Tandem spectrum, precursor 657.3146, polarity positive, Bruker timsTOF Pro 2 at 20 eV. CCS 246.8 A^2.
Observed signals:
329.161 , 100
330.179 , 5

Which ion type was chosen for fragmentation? [2M+H]+. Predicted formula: C17H20N4O3. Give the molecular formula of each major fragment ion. 329.161 C17H21N4O3+.
